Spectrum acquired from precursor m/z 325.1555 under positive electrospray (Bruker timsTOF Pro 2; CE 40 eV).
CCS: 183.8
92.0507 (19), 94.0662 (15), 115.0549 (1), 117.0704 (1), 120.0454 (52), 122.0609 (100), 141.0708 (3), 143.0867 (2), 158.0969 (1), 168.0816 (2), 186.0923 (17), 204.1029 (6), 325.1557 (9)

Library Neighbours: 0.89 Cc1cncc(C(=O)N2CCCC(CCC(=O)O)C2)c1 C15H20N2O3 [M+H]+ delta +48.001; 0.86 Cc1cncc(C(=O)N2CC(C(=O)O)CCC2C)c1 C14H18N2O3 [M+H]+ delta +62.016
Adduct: [M+H]+
Neutral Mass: 324.1474
Formula: C19H20N2O3
Smiles: Cc1ccc(C(=O)N2CCC(c3ccccc3C(=O)O)CC2)cn1
Name: 2-[1-(6-methylpyridine-3-carbonyl)piperidin-4-yl]benzoic acid
